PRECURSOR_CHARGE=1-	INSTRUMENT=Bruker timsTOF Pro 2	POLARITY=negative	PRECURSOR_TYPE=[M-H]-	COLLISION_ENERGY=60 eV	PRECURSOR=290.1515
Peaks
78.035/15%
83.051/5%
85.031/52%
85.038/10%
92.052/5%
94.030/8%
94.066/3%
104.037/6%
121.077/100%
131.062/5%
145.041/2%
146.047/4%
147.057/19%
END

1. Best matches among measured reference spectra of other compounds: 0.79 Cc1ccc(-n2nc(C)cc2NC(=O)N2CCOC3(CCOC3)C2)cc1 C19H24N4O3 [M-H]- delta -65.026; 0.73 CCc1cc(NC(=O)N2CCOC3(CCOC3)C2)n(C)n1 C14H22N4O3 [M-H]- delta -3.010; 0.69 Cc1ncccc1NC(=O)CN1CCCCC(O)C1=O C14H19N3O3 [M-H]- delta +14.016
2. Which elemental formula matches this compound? C15H21N3O3
3. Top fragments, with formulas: 147.057 C8H7N2O-, 131.062 C8H7N2-, 121.077 C7H9N2-, 94.030 C5H4NO-, 92.052 C6H6N-, 85.031 C4H5O2-, 83.051 C5H7O-, 78.035 C5H4N-
4. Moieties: urea; pyridine; morpholine
5. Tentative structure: Cc1ccc(NC(=O)N2CCOC3(CCOC3)C2)c(C)n1
